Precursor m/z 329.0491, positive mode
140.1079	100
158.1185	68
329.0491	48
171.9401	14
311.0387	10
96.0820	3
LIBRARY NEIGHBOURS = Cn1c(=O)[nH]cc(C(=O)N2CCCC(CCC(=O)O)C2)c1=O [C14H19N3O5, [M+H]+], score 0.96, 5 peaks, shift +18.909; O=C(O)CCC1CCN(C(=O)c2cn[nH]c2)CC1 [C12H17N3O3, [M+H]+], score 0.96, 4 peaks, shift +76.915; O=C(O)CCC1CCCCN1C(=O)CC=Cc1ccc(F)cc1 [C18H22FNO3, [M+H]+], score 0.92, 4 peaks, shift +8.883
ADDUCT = [M+H]+
FORMULA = C13H17BrN2O3
NEUTRAL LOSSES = H2O (water) to 311.0387
SMILES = O=C(O)CCC1CCCN(C(=O)c2cc(Br)c[nH]2)C1
INSTRUMENT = Bruker timsTOF Pro 2
COLLISION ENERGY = 20 eV
CCS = 165.0
